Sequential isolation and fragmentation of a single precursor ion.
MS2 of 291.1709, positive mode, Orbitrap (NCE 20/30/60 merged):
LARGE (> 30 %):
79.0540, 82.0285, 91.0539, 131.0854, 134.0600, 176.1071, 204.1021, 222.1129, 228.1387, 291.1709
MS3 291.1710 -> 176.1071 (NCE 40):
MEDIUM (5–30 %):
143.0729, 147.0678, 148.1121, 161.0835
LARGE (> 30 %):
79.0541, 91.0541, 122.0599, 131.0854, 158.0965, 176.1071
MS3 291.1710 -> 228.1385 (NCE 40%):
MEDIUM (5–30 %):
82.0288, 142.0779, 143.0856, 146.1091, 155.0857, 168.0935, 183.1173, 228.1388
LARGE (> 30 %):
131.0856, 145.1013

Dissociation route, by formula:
C16H23N2O3+ -(C5H9NO2)-> C11H14NO+
C16H23N2O3+ -(CH5NO2)-> C15H18NO+
Q: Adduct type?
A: [M+H]+
Q: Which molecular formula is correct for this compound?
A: C16H22N2O3
Q: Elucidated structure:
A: CC(=CC=CC=CCc1cnco1)C(O)C(C)(C)C(N)=O
Q: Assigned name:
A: Phthoxazolin
Q: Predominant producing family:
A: Streptomycetaceae
